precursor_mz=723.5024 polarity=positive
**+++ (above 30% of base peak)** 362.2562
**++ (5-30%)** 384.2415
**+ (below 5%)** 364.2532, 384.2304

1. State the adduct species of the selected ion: [2M+H]+
2. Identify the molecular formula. C19H31N5O2
3. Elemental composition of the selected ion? C38H63N10O4+
4. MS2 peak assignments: 362.2562 C19H32N5O2+
5. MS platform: Bruker timsTOF Pro 2
6. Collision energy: 20 eV
7. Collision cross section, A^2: 275.6
